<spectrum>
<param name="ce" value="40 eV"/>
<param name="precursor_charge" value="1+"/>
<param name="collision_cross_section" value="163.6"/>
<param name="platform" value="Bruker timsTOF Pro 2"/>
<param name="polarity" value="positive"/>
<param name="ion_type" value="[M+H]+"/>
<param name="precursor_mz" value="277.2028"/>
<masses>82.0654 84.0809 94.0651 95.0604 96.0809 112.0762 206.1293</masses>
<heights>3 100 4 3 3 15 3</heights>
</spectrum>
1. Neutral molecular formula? C15H24N4O
2. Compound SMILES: Cc1cnn(CC2CCCN2C(=O)CN(C)C2CC2)c1
